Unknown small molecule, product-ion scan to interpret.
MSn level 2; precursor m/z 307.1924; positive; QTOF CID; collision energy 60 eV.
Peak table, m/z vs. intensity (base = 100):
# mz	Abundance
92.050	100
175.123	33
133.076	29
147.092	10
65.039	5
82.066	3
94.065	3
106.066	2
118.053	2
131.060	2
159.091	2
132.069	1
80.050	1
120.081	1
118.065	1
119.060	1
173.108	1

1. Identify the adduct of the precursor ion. [M+H]+
2. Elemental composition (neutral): C19H22N4
3. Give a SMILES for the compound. Cn1c(C2CCCCN2Cc2ccncc2)nc2ccccc21
4. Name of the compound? 1-methyl-2-{1-[(pyridin-4-yl)methyl]piperidin-2-yl}-1H-1,3-benzodiazole
